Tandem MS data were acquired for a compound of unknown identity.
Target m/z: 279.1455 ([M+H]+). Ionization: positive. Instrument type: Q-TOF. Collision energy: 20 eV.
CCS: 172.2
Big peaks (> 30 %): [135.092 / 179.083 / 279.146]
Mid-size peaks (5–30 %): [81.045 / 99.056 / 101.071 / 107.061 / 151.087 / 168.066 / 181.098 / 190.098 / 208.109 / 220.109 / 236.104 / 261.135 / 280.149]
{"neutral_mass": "278.1379", "formula": "C13H18N4O3", "rdbe": "7", "smiles": "CN1CN(C(=O)C2CCCOC2c2cn[nH]c2)CC1=O", "name": "3-methyl-1-[(2R,3R)-2-(1H-pyrazol-4-yl)oxane-3-carbonyl]imidazolidin-4-one"}
